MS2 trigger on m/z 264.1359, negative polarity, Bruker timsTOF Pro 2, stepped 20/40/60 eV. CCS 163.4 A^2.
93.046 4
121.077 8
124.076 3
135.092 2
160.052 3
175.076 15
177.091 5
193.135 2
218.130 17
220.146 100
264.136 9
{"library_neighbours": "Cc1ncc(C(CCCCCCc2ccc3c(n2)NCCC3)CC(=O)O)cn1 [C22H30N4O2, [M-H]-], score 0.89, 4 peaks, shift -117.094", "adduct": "[M-H]-", "formula": "C13H19N3O3", "neutral_losses": "CO2 (carbon dioxide) to 220.146, CH2O2 (formic acid (or H2O + CO)) to 218.130", "smiles": "CCCN(CC(=O)O)C(=O)c1cncnc1C(C)C"}
